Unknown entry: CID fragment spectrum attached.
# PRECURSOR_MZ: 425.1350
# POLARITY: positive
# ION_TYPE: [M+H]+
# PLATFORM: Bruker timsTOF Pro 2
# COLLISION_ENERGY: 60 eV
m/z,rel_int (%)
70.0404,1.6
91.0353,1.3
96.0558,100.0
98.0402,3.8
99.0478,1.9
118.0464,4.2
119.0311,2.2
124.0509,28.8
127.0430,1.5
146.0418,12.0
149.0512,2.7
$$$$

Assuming [M+H]+, subtracting the adduct gives 425.1350 - 1.0073 = 424.1277 Da for the neutral.
Elemental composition C18H16F4N6O2 (+1.5 ppm, RDBE 12), picked from 238 formulas within 10 ppm.
Interpretation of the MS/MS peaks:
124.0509 C5H6N3O+, loss of C13H11F4N3O
118.0464 C5H6F2N+, loss of C13H11F2N5O2
96.0558 C4H6N3+, loss of C14H11F4N3O2
Product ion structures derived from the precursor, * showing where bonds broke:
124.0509 *C(=O)CCc1nnc[nH]1
96.0558 *CCc1nnc[nH]1
Verdict: O=C(CCc1nnc[nH]1)N1CCC(c2nc(-c3ccc(F)cc3)no2)(C(F)(F)F)C1 (formula C18H16F4N6O2).
